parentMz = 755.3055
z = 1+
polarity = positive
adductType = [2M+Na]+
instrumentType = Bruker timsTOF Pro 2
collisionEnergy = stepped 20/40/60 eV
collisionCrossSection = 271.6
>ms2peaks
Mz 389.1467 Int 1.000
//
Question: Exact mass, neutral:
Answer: 366.1580
Question: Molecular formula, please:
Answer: C21H22N2O4
Question: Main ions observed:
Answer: 389.1467 C21H22N2NaO4+
